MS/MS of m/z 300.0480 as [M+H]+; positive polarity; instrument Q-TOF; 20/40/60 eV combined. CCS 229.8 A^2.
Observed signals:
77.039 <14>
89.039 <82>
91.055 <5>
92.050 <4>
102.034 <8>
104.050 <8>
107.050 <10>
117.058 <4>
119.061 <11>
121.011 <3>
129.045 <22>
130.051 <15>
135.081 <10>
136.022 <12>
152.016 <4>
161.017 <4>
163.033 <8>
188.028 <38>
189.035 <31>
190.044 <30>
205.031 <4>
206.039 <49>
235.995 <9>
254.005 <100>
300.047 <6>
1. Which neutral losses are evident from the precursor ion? C2H6O (ethanol) to 254.005
2. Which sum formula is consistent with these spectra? C11H13N3O3S2
3. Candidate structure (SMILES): CCOCc1cccc(S(=O)(=O)Nc2nncs2)c1
